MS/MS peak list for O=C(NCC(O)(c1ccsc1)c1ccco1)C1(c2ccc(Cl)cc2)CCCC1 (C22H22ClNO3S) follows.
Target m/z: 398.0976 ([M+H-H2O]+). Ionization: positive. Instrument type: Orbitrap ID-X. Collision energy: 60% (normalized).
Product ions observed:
strong (>30%): 125.0149
medium (5-30%): 67.0538 179.0622
